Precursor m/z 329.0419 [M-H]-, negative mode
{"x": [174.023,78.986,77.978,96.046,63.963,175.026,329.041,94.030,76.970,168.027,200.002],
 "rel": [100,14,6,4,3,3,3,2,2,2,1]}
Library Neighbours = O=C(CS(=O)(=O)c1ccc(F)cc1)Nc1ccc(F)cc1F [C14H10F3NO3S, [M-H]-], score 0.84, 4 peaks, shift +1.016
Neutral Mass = 330.0486
Candidate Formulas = C13H18ClF3S2 (+0.4 ppm), C13H12F2N2O4S (+1.8 ppm), C12H17ClF2O4S (-3.8 ppm); 107 CHNOPSFCl formulas within 10 ppm
Formula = C13H12F2N2O4S
Fragments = 174.023 C6H8NO3S-; 78.986 CH3O2S-; 77.978 CH2O2S-
Smiles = c1cc(NC(=O)CS(=O)(=O)Cc2cc(C)no2)c(F)cc1F
Name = N-(2,4-difluorophenyl)-2-[(3-methyl-1,2-oxazol-5-yl)methanesulfonyl]acetamide
Instrument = Bruker timsTOF Pro 2
Collision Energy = 20/40/60 eV combined
Ccs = 168.8
